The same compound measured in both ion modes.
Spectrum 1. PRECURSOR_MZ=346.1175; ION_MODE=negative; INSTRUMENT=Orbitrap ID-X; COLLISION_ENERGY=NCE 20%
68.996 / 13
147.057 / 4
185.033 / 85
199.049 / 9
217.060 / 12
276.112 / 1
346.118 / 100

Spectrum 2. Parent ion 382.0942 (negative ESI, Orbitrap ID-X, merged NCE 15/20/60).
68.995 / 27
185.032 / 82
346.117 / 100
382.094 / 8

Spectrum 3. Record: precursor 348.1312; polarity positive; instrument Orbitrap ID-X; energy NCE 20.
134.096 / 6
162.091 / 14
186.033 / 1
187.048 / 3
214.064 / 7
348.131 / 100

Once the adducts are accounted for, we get 347.1248 from 346.1175 as [M-H]-, 347.1248 from 382.0942 as [M+Cl]-, 347.1239 from 348.1312 as [M+H]+.
Deduce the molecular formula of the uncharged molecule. C18H16F3N3O. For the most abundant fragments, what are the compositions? from the [M-H]- precursor, 199.049 C9H6F3N2-; 185.033 C8H4F3N2-; 68.996 CF3-. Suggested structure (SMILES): Cc1cc(C)cc(NC(=O)Cn2c(C(F)(F)F)nc3ccccc32)c1.
